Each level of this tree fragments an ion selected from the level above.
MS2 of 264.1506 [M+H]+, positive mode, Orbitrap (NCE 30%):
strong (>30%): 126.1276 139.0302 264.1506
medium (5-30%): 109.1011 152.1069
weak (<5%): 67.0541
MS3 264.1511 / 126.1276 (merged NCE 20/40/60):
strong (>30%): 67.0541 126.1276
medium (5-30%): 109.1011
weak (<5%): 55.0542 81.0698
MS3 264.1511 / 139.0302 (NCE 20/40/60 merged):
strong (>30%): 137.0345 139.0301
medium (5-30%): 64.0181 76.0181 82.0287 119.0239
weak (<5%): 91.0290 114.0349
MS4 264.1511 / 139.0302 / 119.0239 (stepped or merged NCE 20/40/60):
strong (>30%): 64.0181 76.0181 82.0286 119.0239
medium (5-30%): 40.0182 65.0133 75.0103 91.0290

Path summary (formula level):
C14H19FN3O+, minus C6H3FN2O gives C8H16N+
C14H19FN3O+, minus C8H15N gives C6H4FN2O+, minus FH gives C6H3N2O+
Formula: C14H18FN3O
Smiles: C(=O)(Nc1ccc(F)nc1)N1CC2CCCC(C2)C1
